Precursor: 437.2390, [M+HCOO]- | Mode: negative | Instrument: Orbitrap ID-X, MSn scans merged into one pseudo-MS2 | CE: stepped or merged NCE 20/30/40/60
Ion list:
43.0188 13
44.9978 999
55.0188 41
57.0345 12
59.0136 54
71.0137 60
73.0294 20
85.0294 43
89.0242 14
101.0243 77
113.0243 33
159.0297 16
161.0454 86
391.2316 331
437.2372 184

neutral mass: 392.2410
neutral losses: CH2O2 (formic acid from the adduct) to 391.2316
formula: C19H36O8
rdbe: 2
smiles: CC(O)CCC1C(COC2OC(CO)C(O)C(O)C2O)CC(O)CC1(C)C
